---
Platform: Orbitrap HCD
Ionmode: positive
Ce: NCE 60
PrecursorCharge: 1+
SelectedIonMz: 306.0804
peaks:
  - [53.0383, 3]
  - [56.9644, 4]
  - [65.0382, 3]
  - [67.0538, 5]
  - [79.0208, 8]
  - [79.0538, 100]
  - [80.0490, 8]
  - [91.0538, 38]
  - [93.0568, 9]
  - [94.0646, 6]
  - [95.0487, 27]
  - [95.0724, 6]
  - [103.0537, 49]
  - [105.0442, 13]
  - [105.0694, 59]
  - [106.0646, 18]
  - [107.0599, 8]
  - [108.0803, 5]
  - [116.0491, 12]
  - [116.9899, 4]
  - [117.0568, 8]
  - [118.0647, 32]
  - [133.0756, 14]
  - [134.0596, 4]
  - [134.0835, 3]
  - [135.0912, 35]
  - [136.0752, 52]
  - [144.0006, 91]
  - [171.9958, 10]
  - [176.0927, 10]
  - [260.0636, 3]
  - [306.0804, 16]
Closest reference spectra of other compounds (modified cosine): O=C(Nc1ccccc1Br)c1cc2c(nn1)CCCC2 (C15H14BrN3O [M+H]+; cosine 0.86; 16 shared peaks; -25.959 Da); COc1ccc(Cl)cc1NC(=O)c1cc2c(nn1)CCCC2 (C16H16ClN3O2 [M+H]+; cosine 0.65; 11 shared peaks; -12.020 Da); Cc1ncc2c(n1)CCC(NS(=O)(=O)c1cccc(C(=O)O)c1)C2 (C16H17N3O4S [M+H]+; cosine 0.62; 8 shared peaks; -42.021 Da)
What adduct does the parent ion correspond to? [M+H]+
Assigned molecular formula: C15H13ClFN3O
Peak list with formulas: 144.0006 C6H4ClFN+, 135.0912 C8H11N2+, 133.0756 C8H9N2+, 118.0647 C8H8N+, 105.0442 C6H5N2+
Loss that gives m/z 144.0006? C9H10N2O
Ring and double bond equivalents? 10
Proposed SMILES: O=C(Nc1ccc(Cl)c(F)c1)c1cc2c(nn1)CCCC2
